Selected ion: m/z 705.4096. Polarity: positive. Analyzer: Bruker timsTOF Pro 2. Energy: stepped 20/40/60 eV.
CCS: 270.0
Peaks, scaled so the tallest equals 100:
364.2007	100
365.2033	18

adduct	[2M+Na]+
formula	C20H27N3O2
fragments	364.2007 C20H27N3NaO2+
